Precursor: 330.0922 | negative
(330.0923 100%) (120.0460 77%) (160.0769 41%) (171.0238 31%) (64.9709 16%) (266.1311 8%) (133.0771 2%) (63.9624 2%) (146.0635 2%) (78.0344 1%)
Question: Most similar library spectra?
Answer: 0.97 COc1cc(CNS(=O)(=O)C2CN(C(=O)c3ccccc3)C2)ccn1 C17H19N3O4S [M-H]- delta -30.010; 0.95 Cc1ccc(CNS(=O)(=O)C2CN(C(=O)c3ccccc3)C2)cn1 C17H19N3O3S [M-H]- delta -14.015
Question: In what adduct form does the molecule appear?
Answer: [M-H]-
Question: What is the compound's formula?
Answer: C16H17N3O3S
Question: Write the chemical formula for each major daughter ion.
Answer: 160.0769 C10H10NO-, 120.0460 C7H6NO-, 64.9709 HO2S-
Question: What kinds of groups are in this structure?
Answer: amide; sulfonamide; benzene ring; pyridine
Question: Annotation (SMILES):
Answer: O=C(c1ccccc1)N1CC(S(=O)(=O)NCc2cccnc2)C1
Question: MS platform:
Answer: Bruker timsTOF Pro 2
Question: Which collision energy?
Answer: 20 eV
Question: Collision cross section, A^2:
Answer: 180.6
